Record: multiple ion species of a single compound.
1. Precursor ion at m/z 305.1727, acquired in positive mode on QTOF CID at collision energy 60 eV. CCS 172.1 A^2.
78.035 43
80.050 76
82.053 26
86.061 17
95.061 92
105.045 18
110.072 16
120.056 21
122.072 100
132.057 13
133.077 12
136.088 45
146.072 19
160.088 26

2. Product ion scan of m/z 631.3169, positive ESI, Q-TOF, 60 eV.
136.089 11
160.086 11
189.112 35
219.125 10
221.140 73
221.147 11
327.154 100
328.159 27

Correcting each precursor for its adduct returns 304.1654 from 305.1727 as [M+H]+, 304.1638 from 631.3169 as [2M+Na]+.
- Suggest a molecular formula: C14H20N6O2
- Assign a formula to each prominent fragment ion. from the [2M+Na]+ precursor, 327.154 C14H20N6NaO2+; 221.140 C11H17N4O+; 219.125 C11H15N4O+; 160.086 C9H10N3+
- Give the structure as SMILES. COC1CC(c2nc(C3CC3)n[nH]2)N(Cc2noc(C)n2)C1
